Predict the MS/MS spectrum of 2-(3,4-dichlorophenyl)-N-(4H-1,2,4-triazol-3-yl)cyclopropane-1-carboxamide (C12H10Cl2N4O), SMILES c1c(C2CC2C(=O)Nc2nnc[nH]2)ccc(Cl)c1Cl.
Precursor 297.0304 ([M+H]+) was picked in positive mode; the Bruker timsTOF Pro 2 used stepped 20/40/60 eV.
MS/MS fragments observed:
strong (>30%): 85.052 115.055 178.018 297.031
medium (5-30%): 111.031 114.047 143.050 149.016 150.023 158.977 184.992 212.987 243.044 244.052 255.020 279.020
weak (<5%): 177.010
Ion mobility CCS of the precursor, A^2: 177.7
